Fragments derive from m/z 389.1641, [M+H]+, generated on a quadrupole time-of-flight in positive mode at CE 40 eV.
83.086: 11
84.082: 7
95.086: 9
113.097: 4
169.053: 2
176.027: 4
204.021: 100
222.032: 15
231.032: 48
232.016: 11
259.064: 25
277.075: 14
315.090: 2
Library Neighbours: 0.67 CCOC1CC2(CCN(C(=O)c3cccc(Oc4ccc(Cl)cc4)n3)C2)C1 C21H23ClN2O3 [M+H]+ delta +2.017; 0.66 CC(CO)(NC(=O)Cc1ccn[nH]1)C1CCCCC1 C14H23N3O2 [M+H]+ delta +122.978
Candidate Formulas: C22H20F4N2 (+1.4 ppm), C14H27F3N4OS2 (-2.6 ppm), C21H25ClN2O3 (+3.7 ppm); 114 CHNOPSFCl formulas within 10 ppm
Formula: C21H25ClN2O3
Name: 6-(4-chlorophenoxy)-N-(2,2-dimethyloxan-4-yl)-N-ethylpyridine-2-carboxamide
Smiles: CCN(C(=O)c1cccc(Oc2ccc(Cl)cc2)n1)C1CCOC(C)(C)C1
